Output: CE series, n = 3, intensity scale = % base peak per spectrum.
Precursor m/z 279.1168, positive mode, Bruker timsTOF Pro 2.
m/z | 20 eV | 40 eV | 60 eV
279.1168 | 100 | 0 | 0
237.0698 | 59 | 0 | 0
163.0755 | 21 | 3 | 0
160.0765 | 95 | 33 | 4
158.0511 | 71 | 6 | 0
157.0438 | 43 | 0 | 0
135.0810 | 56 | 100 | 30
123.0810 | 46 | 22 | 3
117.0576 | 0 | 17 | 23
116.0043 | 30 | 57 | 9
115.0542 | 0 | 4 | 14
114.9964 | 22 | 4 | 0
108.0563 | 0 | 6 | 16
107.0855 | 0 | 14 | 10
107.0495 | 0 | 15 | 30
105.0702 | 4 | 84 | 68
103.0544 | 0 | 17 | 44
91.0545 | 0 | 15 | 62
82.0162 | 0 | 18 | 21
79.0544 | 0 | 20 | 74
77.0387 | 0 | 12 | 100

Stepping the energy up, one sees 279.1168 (C14H19N2O2S+) lose its lead to 77.0387 (C6H5+).
adduct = [M+H]+
fragments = 237.0698 C11H13N2O2S+; 158.0511 C6H10N2OS+; 157.0438 C6H9N2OS+; 135.0810 C9H11O+; 123.0810 C8H11O+; 116.0043 C3H4N2OS+; 115.0542 C9H7+; 114.9964 C3H3N2OS+
formula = C14H18N2O2S
smiles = CCCSc1nnc(COc2cc(C)ccc2C)o1
